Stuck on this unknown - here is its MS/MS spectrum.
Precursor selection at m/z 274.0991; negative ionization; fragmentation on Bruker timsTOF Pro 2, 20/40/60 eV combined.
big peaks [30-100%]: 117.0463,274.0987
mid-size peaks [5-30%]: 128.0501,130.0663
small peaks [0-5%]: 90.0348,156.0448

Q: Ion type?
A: [M-H]-
Q: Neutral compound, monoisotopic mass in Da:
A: 275.1059
Q: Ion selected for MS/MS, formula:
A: C17H12N3O-
Q: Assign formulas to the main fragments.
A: 130.0663 C9H8N-, 128.0501 C9H6N-, 117.0463 C7H5N2-
Q: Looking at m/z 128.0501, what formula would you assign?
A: C9H6N-
Q: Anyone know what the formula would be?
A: C17H13N3O
Q: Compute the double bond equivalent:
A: 13
Q: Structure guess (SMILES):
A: N#Cc1ccc(NC(=O)Cc2c[nH]c3ccccc23)cc1
